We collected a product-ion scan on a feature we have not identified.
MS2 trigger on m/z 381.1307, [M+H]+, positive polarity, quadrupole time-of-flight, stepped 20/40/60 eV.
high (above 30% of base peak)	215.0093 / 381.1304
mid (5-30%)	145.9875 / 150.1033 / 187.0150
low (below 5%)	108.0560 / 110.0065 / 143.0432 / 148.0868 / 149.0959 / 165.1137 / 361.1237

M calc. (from [M+H]+): 381.1307 - 1.0073 = 380.1234 Da
Accurate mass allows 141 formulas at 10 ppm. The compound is C16H18F2N6OS (+0.9 ppm, 10 rings plus double bonds).
The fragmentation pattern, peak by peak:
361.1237 C16H18FN6OS+, loss of hydrogen fluoride (FH)
215.0093 C8H5F2N2OS+, loss of C8H14N4
187.0150 C7H5F2N2S+, loss of C9H14N4O
108.0560 C5H6N3+, loss of C11H13F2N3OS
Each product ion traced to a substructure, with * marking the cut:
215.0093 *C(=O)c1cc2c(C(F)F)nn(C)c2s1
187.0150 *c1cc2c(C(F)F)nn(C)c2s1
Verdict: Cn1cc(N2CCC(NC(=O)c3cc4c(C(F)F)nn(C)c4s3)C2)cn1 (formula C16H18F2N6OS).
